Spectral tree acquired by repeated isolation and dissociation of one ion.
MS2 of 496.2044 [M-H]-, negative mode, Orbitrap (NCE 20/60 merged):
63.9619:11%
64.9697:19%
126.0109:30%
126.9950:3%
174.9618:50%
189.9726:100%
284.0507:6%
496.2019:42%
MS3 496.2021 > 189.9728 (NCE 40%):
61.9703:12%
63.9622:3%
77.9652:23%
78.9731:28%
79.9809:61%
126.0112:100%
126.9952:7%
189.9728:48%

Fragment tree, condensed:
C24H35ClN3O4S- -(C18H30N2O2)-> C6H5ClNO2S-
{"formula": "C24H36ClN3O4S", "smiles": "CC(C)C(NC(=O)C1CCC(CNS(=O)(=O)c2ccc(Cl)cc2)CC1)C(=O)N1CCCCC1"}
